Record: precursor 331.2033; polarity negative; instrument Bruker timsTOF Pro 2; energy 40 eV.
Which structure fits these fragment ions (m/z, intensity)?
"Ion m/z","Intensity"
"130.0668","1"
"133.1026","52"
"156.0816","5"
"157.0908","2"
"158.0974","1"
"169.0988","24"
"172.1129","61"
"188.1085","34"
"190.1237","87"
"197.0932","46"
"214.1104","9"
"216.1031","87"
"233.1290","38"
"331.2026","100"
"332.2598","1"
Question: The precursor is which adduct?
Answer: [M-H]-
Question: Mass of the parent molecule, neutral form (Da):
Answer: 332.2100
Question: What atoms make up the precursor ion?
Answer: C19H27N2O3-
Question: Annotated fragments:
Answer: 216.1031 C13H14NO2-, 190.1237 C12H16NO-, 172.1129 C12H14N-
Question: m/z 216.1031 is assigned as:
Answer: C13H14NO2-
Question: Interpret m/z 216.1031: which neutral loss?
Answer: C6H13NO
Question: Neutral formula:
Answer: C19H28N2O3
Question: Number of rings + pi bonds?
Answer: 7
Question: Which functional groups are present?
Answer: amide; benzene ring
Question: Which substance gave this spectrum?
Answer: 2-[(4-tert-butylphenyl)formamido]-N-(4-methyloxan-4-yl)acetamide
Question: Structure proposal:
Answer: CC1(NC(=O)CNC(=O)c2ccc(C(C)(C)C)cc2)CCOCC1
